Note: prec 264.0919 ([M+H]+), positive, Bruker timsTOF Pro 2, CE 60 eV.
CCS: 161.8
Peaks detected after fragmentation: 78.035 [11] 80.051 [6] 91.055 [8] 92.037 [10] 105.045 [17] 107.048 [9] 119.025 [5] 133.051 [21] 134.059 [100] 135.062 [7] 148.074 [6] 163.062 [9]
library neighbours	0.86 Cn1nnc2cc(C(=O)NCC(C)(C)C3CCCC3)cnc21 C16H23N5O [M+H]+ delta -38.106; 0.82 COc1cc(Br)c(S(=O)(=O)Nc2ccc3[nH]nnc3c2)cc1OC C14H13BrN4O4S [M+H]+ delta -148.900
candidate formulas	C7H16ClF2N3O3 (-0.8 ppm), C12H19Cl2NO (+1.0 ppm), C11H13N5OS (+2.1 ppm), C8H14FN5O2S (-2.3 ppm); 19 CHNOPSFCl formulas within 10 ppm
formula	C11H13N5OS
precursor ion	C11H14N5OS+
fragments	163.062 C7H7N4O+, 133.051 C6H5N4+, 78.035 C5H4N+
smiles	c12ncc(C(=O)N3CCSCC3)cc1nnn2C
